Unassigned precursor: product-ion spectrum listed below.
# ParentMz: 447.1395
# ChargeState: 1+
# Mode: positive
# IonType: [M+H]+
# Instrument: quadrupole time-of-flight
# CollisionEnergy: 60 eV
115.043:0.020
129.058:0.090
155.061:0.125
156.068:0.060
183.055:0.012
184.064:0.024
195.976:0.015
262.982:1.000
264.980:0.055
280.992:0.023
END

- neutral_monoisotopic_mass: 446.1317
- Calculated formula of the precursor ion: C21H28BrN4O2+
- Can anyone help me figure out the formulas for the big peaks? 262.982 C11H8BrN2O+; 156.068 C10H8N2+; 155.061 C10H7N2+; 129.058 C9H7N+
- Formula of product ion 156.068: C10H8N2+
- Fragment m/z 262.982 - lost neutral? C10H20N2O
- Formula: C21H27BrN4O2
- Total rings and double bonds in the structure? 10
- What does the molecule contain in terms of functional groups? amide; primary amine; benzene ring; piperidine; pyrazole; aryl bromide
- Structural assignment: Cc1cc(C(=O)N2CCCC(C3CC(N)CCO3)C2)nn1-c1ccccc1Br
